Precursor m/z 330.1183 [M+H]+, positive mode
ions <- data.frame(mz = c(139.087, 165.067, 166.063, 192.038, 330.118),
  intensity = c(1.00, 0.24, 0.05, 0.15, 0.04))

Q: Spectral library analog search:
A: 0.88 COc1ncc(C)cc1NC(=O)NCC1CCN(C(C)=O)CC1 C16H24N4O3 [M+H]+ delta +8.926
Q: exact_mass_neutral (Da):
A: 329.1100
Q: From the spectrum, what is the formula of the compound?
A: C13H14F3N5O2
Q: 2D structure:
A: FC(F)(F)Cn1ccc(NC(=O)Nc2c(C)ccn(C)c2=O)n1
Q: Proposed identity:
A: 1-(1,4-dimethyl-2-oxo-1,2-dihydropyridin-3-yl)-3-[1-(2,2,2-trifluoroethyl)-1H-pyrazol-3-yl]urea
Q: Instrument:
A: Bruker timsTOF Pro 2
Q: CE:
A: 20 eV
Q: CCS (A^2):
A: 166.1
